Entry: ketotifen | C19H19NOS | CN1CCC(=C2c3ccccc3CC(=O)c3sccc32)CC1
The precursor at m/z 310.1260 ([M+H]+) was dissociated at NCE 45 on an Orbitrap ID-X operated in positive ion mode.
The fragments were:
44.0494 | 13 C2H6N+; 70.0650 | 3 C4H8N+; 82.0649 | 7 C5H8N+; 94.0649 | 4 C6H8N+; 96.0806 | 100 C6H10N+; 97.0884 | 12 C6H11N+; 213.0375 | 6 C13H9OS+; 310.1274 | 3 C19H20NOS+
